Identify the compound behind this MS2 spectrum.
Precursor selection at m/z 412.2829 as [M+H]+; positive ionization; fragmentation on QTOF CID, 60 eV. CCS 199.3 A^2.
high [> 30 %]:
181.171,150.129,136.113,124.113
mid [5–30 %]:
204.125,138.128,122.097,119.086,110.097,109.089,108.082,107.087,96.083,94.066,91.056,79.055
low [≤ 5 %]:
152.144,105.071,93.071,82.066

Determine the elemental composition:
C22H33N7O
What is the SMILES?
Cc1cc(C)nc(-n2nc(C)cc2NC(=O)CN2CCCC3(CCN(C)CC3)C2)n1
